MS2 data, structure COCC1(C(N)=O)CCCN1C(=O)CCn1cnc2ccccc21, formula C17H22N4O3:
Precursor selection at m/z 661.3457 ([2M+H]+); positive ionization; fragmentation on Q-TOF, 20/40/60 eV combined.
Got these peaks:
168.102, 2
213.125, 5
331.176, 100
CCS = 248.4
